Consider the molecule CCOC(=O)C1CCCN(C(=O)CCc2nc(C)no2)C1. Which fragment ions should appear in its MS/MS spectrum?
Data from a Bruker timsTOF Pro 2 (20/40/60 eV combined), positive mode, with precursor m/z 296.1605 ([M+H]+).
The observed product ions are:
- intense (>30%): 112.0759 [C6H10NO+] 139.0506 [C6H7N2O2+] 158.1180 [C8H16NO2+] 296.1613 [C14H22N3O4+]
- moderate (5-30%): 84.0808 [C5H10N+] 250.1193 [C12H16N3O3+]
- faint (<5%): 68.0497 [C4H6N+] 101.0596 [C5H9O2+]
